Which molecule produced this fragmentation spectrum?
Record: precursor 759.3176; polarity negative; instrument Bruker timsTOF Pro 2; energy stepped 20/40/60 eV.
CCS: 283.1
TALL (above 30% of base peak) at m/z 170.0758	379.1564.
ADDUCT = [2M-H]-
NEUTRAL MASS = 380.1631
FRAGMENTS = 170.0758 C7H12N3S-
FORMULA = C16H24N6O3S
GROUPS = urea
SMILES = o1nc(C)nc1C1(NC(=O)Nc2nnc(CCC(C)C)s2)CCOCC1
